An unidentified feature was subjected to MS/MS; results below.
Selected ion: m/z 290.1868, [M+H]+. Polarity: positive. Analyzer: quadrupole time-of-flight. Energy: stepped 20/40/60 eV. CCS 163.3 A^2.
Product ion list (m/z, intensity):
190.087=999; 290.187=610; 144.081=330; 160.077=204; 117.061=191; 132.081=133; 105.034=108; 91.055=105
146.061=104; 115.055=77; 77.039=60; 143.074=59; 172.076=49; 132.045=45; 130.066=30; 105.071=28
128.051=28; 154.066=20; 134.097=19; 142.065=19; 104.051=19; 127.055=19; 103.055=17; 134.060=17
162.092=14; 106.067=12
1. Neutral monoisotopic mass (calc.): 289.1790
2. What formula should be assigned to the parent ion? C16H24N3O2+
3. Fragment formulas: 190.087 C11H12NO2+, 160.077 C10H10NO+, 144.081 C10H10N+, 132.081 C9H10N+, 105.034 C7H5O+
4. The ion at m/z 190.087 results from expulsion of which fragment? C5H12N2
5. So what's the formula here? C16H23N3O2
6. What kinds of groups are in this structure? amide; primary amine; aniline nitrogen; benzene ring; piperidine; morpholine
7. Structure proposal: NC1CCCN(C(=O)c2ccccc2N2CCOCC2)C1
